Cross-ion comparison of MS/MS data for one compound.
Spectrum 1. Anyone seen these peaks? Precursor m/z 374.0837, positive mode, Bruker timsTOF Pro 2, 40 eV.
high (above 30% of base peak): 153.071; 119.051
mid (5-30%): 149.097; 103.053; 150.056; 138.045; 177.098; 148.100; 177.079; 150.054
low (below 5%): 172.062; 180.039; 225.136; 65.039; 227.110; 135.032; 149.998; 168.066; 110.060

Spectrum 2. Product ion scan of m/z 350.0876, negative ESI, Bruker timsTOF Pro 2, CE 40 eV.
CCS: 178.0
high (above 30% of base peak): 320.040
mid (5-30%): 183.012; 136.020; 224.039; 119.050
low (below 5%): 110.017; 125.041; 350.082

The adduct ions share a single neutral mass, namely 351.0945 from 374.0837 as [M+Na]+, 351.0949 from 350.0876 as [M-H]-.
FORMULA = C17H18FNO4S
FRAGMENTS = from the [M-H]- precursor, 320.040 C15H11FNO4S-, 224.039 C10H10NO3S-, 183.012 C8H7O3S-, 119.050 C8H7O-, 110.017 C6H3FO-
SMILES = COc1ccc(C(C)NS(=O)(=O)c2ccc3c(c2)CCO3)cc1F
NAME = N-[1-(3-fluoro-4-methoxyphenyl)ethyl]-2,3-dihydro-1-benzofuran-5-sulfonamide
